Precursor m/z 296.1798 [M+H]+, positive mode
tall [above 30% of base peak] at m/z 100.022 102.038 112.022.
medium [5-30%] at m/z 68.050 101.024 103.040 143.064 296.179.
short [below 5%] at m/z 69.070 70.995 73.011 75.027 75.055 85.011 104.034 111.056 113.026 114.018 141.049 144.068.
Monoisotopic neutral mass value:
295.1718
Possible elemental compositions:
C15H25N3OS (+2.3 ppm), C12H23F2N3O3 (+6.0 ppm), C17H26ClNO (+7.6 ppm); 16 CHNOPSFCl formulas within 10 ppm
What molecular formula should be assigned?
C15H25N3OS
Assigned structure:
Cc1ncc(CN(C)C(=O)NC2CCCCCCC2)s1
Instrument:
Bruker timsTOF Pro 2
Collision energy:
40 eV
CCS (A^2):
180.1
